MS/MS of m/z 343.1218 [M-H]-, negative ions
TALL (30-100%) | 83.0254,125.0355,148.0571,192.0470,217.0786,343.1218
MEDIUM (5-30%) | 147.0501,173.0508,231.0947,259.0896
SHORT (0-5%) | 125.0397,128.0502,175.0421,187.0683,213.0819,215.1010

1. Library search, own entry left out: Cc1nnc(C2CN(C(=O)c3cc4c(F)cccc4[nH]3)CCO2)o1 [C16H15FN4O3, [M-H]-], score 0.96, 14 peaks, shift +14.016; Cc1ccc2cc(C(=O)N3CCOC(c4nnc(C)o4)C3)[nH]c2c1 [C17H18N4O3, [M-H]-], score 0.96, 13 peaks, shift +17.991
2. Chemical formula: C17H17FN4O3
3. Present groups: amide, benzene ring, indole, morpholine, aryl fluoride
4. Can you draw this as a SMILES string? Cc1nnc(C2CN(C(=O)c3cc4c(C)cc(F)cc4[nH]3)CCO2)o1
5. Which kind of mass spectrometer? Bruker timsTOF Pro 2
6. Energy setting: 20/40/60 eV combined
7. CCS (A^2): 178.9
